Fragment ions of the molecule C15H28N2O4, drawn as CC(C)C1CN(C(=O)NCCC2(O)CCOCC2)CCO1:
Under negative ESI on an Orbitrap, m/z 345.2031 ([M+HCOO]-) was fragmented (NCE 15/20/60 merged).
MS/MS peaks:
44.9977,100 299.1977,44 [C15H27N2O4-] 170.0818,6 [C8H12NO3-] 345.2042,5 41.9981,5 [CNO-].
